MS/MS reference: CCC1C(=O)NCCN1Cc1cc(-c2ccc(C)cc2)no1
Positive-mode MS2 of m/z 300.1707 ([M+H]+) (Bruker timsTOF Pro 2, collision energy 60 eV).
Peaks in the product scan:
| m/z | rel_int | annotation |
| ---: | ---: | ---: |
| 91.0553 | 999 | C7H7+ |
| 118.0660 | 387 | C8H8N+ |
| 144.0814 | 329 | C10H10N+ |
| 171.0927 | 220 | C11H11N2+ |
| 115.0552 | 196 |  |
| 84.0816 | 173 | C5H10N+ |
| 113.1081 | 112 | C6H13N2+ |
| 117.0704 | 105 |  |
| 130.0657 | 96 | C9H8N+ |
| 119.0501 | 88 |  |
| 141.0706 | 73 |  |
| 143.0744 | 70 | C10H9N+ |
| 185.1081 | 68 | C12H13N2+ |
| 172.0765 | 60 | C11H10NO+ |
Collision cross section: 179.7
